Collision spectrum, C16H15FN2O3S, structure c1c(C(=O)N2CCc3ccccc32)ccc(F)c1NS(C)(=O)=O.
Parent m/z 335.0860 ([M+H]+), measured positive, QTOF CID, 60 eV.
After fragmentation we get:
strong (>30%): 109.033 137.028
medium (5-30%): 82.022 89.026 [C6H3N+] 108.025 [C6H3FN+] 126.036 237.083 [C15H10FN2+] 255.094
weak (<5%): 81.014 98.041 110.017 128.050 190.066 216.014 [C8H7FNO3S+] 222.072 [C15H9FN+]
CCS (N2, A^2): 175.6
